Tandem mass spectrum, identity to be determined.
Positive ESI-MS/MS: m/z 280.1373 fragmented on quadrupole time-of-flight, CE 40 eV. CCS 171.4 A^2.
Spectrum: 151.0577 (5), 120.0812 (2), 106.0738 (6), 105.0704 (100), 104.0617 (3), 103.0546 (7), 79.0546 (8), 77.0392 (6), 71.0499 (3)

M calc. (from [M+H]+): 280.1373 - 1.0073 = 279.1300 Da
The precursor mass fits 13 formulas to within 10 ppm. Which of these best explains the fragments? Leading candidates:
C13H15F2N5 +1.7 ppm, 91%
C10H16F3N5O -2.4 ppm, 92%
C15H21NO2S +2.6 ppm, 96%
C7H17F4N5O2 -6.5 ppm, 82%
C8H18FN7OS +8.1 ppm, 95%
Record: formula C15H21NO2S; mass accuracy +2.6 ppm; RDBE 6; chosen by fragment support.
Formulas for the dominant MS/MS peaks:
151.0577 C9H11S+, loss of C6H11NO2
105.0704 C8H9+, loss of C7H13NO2S
103.0546 C8H7+, loss of C7H15NO2S
79.0546 C6H7+, loss of C9H15NO2S
77.0392 C6H5+, loss of C9H17NO2S; phenyl
Result: N-({3-[(methylsulfanyl)methyl]phenyl}methyl)-2-(oxolan-2-yl)acetamide | C15H21NO2S | CSCc1cccc(CNC(=O)CC2CCCO2)c1
